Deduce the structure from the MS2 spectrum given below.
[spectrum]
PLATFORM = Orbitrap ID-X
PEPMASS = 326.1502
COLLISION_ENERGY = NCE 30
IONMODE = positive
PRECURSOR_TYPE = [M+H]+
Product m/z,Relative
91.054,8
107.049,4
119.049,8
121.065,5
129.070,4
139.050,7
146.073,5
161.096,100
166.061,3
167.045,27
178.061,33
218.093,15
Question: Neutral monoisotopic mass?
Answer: 325.1426
Question: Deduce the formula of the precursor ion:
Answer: C18H20N3O3+
Question: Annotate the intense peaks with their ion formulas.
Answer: 218.093 C11H12N3O2+, 178.061 C8H8N3O2+, 161.096 C11H13O+
Question: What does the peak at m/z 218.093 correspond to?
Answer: C11H12N3O2+
Question: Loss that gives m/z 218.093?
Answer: C7H8O
Question: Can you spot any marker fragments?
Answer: 91.054 = benzyl/tropylium
Question: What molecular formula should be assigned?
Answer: C18H19N3O3
Question: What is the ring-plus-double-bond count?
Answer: 11
Question: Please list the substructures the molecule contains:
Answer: amide; methoxy; benzene ring; pyridine; pyrrolidine
Question: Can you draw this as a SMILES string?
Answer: O=C(N)c1ccc(C(=O)N2CCC(c3ccc(OC)cc3)C2)nc1
